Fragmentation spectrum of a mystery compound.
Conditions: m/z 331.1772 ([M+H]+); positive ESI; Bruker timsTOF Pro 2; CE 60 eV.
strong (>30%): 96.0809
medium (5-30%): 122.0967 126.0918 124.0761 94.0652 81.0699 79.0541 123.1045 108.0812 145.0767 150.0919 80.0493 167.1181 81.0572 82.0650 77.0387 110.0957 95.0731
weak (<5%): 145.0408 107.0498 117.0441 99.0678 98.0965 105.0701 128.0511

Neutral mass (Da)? 330.1692. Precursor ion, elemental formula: C17H23N4O3+. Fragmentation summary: 126.0918 C7H12NO+, 122.0967 C8H12N+, 96.0809 C6H10N+. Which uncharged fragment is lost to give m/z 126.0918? C10H11N3O2. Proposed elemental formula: C17H22N4O3. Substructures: amide, alcohol, tertiary amine, nitrile, benzene ring, piperidine. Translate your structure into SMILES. C(N)(=O)CC1(O)CCCN(C(C)C(=O)Nc2ccccc2C#N)C1.
